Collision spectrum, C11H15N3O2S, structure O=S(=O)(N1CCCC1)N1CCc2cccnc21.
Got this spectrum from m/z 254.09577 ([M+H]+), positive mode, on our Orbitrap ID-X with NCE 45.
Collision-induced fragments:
质荷比|相对强度
120.06781|100
119.06003|69
93.05692|35
121.07563|35
110.05966|14
70.06476|12
254.09574|5
108.04400|4
72.08039|3
